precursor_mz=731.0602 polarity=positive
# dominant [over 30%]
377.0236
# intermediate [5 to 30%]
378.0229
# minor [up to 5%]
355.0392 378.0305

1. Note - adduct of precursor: [2M+Na]+
2. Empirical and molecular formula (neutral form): C14H14N2O5S2
3. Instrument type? Bruker timsTOF Pro 2
4. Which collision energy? stepped 20/40/60 eV
5. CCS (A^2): 254.7
